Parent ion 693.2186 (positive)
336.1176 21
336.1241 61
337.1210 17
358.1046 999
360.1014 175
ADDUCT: [2M+Na]+
FORMULA: C15H18ClN5O2
PRECURSOR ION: C30H36Cl2N10NaO4+
INSTRUMENT: Bruker timsTOF Pro 2
COLLISION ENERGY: 20 eV
CCS: 246.8
